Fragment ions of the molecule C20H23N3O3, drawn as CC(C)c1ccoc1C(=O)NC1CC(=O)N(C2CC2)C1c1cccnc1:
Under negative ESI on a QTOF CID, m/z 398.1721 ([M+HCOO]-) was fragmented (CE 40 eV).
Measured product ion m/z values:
BEGIN PEAKS
109.0654 [38] [C7H9O-]
152.0711 [28] [C8H10NO2-]
158.0494 [14] [C9H6N2O-]
171.0563 [11] [C10H7N2O-]
199.0879 [100] [C12H11N2O-]
269.1286 [9] [C16H17N2O2-]
352.1650 [41] [C20H22N3O3-]
352.1799 [10]
END PEAKS
CCS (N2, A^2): 196.3
